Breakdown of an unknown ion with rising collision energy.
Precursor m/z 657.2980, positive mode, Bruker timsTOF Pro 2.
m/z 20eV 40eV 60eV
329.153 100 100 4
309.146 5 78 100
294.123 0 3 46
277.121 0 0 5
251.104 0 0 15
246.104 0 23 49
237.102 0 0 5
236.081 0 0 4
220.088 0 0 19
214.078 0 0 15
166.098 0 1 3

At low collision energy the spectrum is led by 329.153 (C16H18FN6O+); at high energy, 309.146 (C16H17N6O+) takes over.
Which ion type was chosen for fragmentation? [2M+H]+. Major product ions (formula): 329.153 C16H18FN6O+, 309.146 C16H17N6O+, 246.104 C13H13FN3O+, 220.088 C11H11FN3O+. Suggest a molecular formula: C16H17FN6O. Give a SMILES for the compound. COC1CC(c2nncn2C)N(c2ncnc3cccc(F)c23)C1. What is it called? 5-fluoro-4-[(2S,4R)-4-methoxy-2-(4-methyl-4H-1,2,4-triazol-3-yl)pyrrolidin-1-yl]quinazoline.
